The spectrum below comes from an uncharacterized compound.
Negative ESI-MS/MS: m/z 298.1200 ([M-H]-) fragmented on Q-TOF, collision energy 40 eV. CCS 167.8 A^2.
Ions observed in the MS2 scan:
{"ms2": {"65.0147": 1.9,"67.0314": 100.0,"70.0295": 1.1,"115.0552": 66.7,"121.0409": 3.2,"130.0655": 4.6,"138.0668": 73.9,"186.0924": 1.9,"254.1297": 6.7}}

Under [M-H]-, neutral M equals 298.1200 + 1.0073 = 299.1273 Da.
Taking C16H17N3O3 from the 32 candidates at 10 ppm (+1.0 ppm error, RDBE 10).
So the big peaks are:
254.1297 C15H16N3O-, loss of carbon dioxide (CO2)
138.0668 C6H8N3O-, loss of C10H8O2
130.0655 C9H8N-, loss of C7H8N2O3
121.0409 C6H5N2O-, loss of C10H11NO2
115.0552 C9H7-, loss of C7H9N3O3
67.0314 C3H3N2-, loss of C13H13NO3
Fragment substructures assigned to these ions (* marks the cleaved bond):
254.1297 *C1CC(NC(=O)CCn2cccn2)c2ccccc21
138.0668 *NC(=O)CCn1cccn1
130.0655 *NC1CC(*)c2ccccc21
121.0409 *C(=O)CCn1cccn1
So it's O=C(CCn1cccn1)NC1CC(C(=O)O)c2ccccc21, which fits C16H17N3O3.
